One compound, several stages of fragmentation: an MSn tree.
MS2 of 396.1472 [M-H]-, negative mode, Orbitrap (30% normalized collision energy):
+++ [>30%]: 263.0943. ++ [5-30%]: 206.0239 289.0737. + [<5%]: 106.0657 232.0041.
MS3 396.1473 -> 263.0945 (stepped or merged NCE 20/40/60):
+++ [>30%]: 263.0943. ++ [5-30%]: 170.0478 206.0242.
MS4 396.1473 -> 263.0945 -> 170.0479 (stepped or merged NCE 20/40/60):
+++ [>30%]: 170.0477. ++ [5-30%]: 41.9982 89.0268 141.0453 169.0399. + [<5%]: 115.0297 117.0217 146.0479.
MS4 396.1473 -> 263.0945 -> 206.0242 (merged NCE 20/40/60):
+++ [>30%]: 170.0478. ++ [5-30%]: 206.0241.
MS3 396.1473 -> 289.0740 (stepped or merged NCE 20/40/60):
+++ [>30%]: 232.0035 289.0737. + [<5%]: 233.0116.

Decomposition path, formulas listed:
C22H23ClN3O2- -(C8H7NO)-> C14H16ClN2O- -(C4H10Cl)-> C10H6N2O-
C22H23ClN3O2- -(C8H7NO)-> C14H16ClN2O- -(C4H9)-> C10H7ClN2O-
C22H23ClN3O2- -(C7H9N)-> C15H14ClN2O2-
Q: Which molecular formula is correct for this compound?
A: C22H24ClN3O2
Q: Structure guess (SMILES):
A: Cc1cccc(NC(=O)CCc2nc3cc(Cl)ccc3n(CC(C)C)c2=O)c1
Q: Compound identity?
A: 3-(7-chloro-4-isobutyl-3-oxo-3,4-dihydro-2-quinoxalinyl)-N-(3-methylphenyl)propanamide
